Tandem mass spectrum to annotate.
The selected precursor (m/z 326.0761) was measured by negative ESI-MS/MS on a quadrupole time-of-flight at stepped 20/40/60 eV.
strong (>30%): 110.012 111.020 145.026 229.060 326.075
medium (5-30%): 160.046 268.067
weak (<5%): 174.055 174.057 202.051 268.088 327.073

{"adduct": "[M-H]-", "formula": "C14H12F3N3O3", "groups": "amide; benzene ring; trifluoromethyl", "smiles": "N(Cc1cccc(C(F)(F)F)c1)C(=O)Cn1[nH]c(=O)ccc1=O"}
